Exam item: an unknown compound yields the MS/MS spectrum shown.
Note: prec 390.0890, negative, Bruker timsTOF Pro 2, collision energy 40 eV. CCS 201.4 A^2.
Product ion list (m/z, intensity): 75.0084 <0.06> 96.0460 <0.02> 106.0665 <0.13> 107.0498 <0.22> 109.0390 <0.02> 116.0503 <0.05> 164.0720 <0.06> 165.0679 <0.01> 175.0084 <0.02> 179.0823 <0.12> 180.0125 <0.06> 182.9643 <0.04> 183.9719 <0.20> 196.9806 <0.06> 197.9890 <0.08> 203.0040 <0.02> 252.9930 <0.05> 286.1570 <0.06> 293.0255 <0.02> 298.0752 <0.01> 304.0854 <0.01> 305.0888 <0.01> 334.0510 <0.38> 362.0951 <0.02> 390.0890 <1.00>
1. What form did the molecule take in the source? [M-H]-
2. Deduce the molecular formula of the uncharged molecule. C18H19Cl2N5O
3. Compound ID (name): 3,5-dichloro-2-{4-[(4-methyl-4H-1,2,4-triazol-3-yl)methyl]piperidine-1-carbonyl}-1H-indole
4. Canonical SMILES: Cn1cnnc1CC1CCN(C(=O)c2[nH]c3ccc(Cl)cc3c2Cl)CC1
